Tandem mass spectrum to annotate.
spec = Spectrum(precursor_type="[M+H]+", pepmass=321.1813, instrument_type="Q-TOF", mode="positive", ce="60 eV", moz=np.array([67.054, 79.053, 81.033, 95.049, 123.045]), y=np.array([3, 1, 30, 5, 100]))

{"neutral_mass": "320.1736", "formula": "C17H24N2O4", "smiles": "Cc1cc(C(=O)N2CCC(C3OCCC3C(N)=O)CC2)c(C)o1"}
